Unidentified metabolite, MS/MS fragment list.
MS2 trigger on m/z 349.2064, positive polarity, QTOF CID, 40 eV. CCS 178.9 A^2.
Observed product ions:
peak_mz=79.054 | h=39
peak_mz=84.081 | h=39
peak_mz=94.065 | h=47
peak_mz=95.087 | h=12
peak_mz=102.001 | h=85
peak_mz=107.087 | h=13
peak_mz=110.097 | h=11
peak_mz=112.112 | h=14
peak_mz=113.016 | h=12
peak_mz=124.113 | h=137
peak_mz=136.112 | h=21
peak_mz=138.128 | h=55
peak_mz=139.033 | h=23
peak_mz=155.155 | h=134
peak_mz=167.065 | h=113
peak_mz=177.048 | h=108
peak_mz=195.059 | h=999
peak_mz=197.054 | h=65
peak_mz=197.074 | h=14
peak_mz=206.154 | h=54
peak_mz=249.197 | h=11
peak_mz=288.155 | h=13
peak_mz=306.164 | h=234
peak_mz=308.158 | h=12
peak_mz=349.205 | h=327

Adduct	[M+H]+
Formula	C18H28N4OS
Smiles	CN1CCCC1C1CCCN1C(=O)C1CCCN(c2nccs2)C1
